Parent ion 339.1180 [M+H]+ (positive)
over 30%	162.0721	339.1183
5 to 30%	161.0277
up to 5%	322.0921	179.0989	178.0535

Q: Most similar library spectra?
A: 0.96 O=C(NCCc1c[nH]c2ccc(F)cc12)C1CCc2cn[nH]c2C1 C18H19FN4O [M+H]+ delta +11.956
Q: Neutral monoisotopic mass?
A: 338.1100
Q: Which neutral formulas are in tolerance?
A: C16H19FN2O3S (+2.0 ppm), C11H14N8O5 (+5.9 ppm), C18H17F3O3 (-6.7 ppm), C13H15FN6O4 (-9.3 ppm); 83 CHNOPSFCl formulas within 10 ppm
Q: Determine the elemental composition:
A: C16H19FN2O3S
Q: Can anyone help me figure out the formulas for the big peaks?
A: 322.0921 C16H17FNO3S+; 162.0721 C10H9FN+; 161.0277 C6H9O3S+
Q: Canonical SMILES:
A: O=C(CC1CCS(=O)(=O)C1)NCCc1c[nH]c2cc(F)ccc12
Q: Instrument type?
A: Bruker timsTOF Pro 2
Q: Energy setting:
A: 20 eV
Q: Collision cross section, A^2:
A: 172.5
